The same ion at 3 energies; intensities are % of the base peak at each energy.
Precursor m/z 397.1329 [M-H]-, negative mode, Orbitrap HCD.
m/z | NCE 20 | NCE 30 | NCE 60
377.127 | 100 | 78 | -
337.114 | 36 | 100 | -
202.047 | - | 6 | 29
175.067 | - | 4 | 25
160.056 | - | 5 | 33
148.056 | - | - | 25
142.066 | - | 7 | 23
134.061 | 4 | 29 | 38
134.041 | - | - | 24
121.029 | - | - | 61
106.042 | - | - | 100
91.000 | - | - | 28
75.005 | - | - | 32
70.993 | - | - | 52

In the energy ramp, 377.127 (C20H17F4N2O-) starts as the base peak and 106.042 (C7H6O-) ends as it.
Molecular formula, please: C20H19F5N2O. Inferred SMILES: Fc1ccc2c(CCNCc3cccc(OCC(F)(F)C(F)F)c3)c[nH]c2c1. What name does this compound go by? Idalopirdine.
